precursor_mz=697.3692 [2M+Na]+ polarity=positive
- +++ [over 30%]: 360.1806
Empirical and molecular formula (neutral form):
C19H23N5O
MS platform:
Bruker timsTOF Pro 2
Collision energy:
20 eV
CCS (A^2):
258.1
